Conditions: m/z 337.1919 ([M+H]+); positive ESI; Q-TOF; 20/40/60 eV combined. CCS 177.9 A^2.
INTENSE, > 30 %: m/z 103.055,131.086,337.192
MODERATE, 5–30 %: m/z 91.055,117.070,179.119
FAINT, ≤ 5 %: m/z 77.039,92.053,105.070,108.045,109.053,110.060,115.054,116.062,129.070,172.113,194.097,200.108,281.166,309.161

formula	C21H24N2O2
smiles	c1cc(COC2CCN(C(=O)C3(c4ccccc4)CCC3)C2)ccn1
